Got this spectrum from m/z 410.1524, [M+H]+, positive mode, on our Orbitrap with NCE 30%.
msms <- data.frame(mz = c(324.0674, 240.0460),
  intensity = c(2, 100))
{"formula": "C22H20FN3O4", "rdbe": "14", "smiles": "O=C(c1ccc(-c2nc3ccc(F)cc3o2)cc1)N1CCN(C(=O)C2(O)CC2)CC1"}
